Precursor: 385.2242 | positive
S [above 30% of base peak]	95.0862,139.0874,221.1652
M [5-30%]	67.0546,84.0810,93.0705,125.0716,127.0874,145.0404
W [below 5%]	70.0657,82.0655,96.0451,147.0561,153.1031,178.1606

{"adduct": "[M+H]+", "neutral_mass": "384.2161", "formula": "C21H28N4O3", "precursor_ion": "C21H29N4O3+", "diagnostic_ions": "84.0810 = tetrahydropyridinium (piperidine type)", "smiles": "O=C(NC1CCN(CC2(O)CCCCC2)CC1)c1nc2ccccc2c(=O)[nH]1", "instrument": "Bruker timsTOF Pro 2", "collision_energy": "60 eV", "ccs": "200.4"}
